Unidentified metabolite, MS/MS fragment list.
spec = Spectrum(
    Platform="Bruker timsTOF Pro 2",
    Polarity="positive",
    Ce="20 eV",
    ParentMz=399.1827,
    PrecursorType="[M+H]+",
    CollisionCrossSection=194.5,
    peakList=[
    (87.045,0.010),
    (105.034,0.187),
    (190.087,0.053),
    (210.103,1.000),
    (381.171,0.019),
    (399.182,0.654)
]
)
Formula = C24H22N4O2
Groups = amide, benzene ring, imidazole
Smiles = O=C(CCCNC(=O)c1ccccc1)Nc1ccccc1-c1nc2ccccc2[nH]1
